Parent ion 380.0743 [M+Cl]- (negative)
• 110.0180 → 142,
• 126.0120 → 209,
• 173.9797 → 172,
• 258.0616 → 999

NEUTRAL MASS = 345.1046
FORMULA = C15H20FNO5S
SMILES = CN(C1CCC1)S(=O)(=O)c1ccc(OCCCC(=O)O)c(F)c1
INSTRUMENT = Bruker timsTOF Pro 2
COLLISION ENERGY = stepped 20/40/60 eV
CCS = 179.4
